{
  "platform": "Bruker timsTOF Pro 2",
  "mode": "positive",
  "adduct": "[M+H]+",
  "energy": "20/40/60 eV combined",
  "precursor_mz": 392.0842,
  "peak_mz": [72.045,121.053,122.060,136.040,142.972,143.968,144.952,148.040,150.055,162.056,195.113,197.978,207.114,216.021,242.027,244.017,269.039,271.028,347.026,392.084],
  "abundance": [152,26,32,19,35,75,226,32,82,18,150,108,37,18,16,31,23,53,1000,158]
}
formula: C18H18ClN3O3S
name: 3-({[5-(5-chlorothiophen-2-yl)-1,2-oxazol-4-yl]methyl}amino)-4-methoxy-N,N-dimethylbenzamide
smiles: COc1ccc(C(=O)N(C)C)cc1NCc1cnoc1-c1ccc(Cl)s1
